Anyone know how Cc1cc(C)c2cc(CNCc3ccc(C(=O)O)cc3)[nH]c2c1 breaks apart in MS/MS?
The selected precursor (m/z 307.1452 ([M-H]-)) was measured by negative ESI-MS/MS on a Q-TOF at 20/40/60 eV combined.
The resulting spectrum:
dominant: 158.097 [C11H12N-], 307.144 [C19H19N2O2-], 150.056 [C8H8NO2-]
intermediate: 263.156 [C18H19N2-], 106.066 [C7H8N-], 144.082 [C10H10N-], 148.040 [C8H6NO2-], 104.050 [C7H6N-]
minor: 162.056 [C9H8NO2-], 157.088 [C11H11N-]
